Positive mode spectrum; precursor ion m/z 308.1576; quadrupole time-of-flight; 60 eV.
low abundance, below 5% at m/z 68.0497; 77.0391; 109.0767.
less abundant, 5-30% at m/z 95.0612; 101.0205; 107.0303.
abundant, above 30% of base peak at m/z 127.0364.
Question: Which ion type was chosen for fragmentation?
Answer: [M+H]+
Question: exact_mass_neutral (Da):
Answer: 307.1496
Question: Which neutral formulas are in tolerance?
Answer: C13H20F3N3O2 (-1.4 ppm), C16H19F2N3O (+2.3 ppm), C10H22ClN7O2 (-6.6 ppm), C11H22FN5O2S (+8.1 ppm); 21 CHNOPSFCl formulas within 10 ppm
Question: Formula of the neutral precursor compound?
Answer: C16H19F2N3O
Question: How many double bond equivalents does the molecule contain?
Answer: 8
Question: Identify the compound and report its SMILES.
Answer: CCC(NC(=O)CCc1cnn(C)c1)c1cc(F)ccc1F
